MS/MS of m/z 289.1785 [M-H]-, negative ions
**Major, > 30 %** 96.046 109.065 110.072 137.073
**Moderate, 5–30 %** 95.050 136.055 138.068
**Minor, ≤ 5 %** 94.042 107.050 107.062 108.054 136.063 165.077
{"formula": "C14H22N6O", "fragments": "138.068 C6H8N3O-; 137.073 C7H9N2O-; 110.072 C5H8N3-; 107.062 C6H7N2-; 96.046 C5H6NO-", "groups": "tertiary amine; morpholine; pyrazole", "smiles": "CCc1nc(CN2CCOCC2c2c(C)n[nH]c2C)n[nH]1", "instrument": "Bruker timsTOF Pro 2", "collision_energy": "40 eV", "ccs": "172.2"}
